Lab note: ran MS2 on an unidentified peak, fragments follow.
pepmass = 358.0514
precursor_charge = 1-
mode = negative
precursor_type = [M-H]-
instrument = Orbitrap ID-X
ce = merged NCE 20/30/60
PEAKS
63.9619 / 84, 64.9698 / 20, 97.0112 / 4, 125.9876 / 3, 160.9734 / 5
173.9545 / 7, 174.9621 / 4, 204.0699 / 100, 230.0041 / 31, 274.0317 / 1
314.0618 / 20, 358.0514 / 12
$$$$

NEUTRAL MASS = 359.0594
PRECURSOR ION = C15H17ClNO5S-
FRAGMENTS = 314.0618 C14H17ClNO3S-; 230.0041 C9H9ClNO2S-; 204.0699 C8H14NO3S-; 64.9698 HO2S-; 63.9619 O2S-
NEUTRAL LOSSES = CO2 (carbon dioxide) to 314.0618
FORMULA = C15H18ClNO5S
RDBE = 7
GROUPS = carboxylic acid, sulfonamide, benzene ring, aryl chloride
SMILES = O=C(O)c1cc(Cl)cc(S(=O)(=O)N(CC2CCOC2)C2CC2)c1
NAME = 3-chloro-5-{cyclopropyl[(oxolan-3-yl)methyl]sulfamoyl}benzoic acid
